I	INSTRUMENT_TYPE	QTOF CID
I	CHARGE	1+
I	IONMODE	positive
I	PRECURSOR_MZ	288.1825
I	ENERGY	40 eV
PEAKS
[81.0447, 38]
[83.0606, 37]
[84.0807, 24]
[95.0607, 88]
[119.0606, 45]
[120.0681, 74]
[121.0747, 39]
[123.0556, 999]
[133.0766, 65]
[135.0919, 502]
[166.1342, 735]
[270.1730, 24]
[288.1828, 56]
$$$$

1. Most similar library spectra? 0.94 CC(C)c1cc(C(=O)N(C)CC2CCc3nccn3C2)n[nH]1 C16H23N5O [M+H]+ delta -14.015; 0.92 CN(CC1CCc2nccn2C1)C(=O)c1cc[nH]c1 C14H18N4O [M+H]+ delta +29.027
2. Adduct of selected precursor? [M+H]+
3. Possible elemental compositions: C7H23ClFN9 (+1.1 ppm), C15H21N5O (+2.1 ppm), C15H29NS2 (+3.8 ppm), C10H21F4N5 (+6.7 ppm), C12H25N5OS (-9.6 ppm); 10 CHNOPSFCl formulas within 10 ppm
4. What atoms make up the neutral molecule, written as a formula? C15H21N5O
5. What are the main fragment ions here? 166.1342 C9H16N3+, 135.0919 C8H11N2+, 133.0766 C8H9N2+, 123.0556 C6H7N2O+, 121.0747 C7H9N2+, 120.0681 C7H8N2+, 119.0606 C7H7N2+, 95.0607 C5H7N2+
6. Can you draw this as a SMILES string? CCc1cc(C(=O)N(C)CC2CCc3nccn3C2)[nH]n1
